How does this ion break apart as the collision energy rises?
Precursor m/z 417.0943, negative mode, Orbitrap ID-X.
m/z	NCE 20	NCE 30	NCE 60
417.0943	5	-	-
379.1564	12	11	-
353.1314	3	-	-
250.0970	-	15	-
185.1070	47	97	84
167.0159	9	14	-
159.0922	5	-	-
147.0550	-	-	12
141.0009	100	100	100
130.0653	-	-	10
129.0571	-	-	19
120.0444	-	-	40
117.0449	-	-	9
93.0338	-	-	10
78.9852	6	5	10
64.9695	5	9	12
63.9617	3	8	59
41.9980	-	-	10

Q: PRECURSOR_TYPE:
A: [M-H]-
Q: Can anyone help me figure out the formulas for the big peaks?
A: 141.0009 C6H5O2S-; 130.0653 C9H8N-; 78.9852 CH3O2S-; 64.9695 HO2S-; 63.9617 O2S-
Q: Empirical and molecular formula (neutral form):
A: C20H22N2O4S2
Q: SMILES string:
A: O=S1(=O)CC(NCCc2c[nH]c3ccccc23)C(S(=O)(=O)c2ccccc2)C1
